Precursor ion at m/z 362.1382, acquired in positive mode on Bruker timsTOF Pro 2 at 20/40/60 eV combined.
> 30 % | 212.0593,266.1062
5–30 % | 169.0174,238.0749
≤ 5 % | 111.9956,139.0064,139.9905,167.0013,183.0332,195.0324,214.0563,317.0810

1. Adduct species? [M+H]+
2. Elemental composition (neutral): C17H20ClN5O2
3. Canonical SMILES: CN(C)C(=O)c1cnc(N2CCC(Oc3cnccn3)CC2)c(Cl)c1
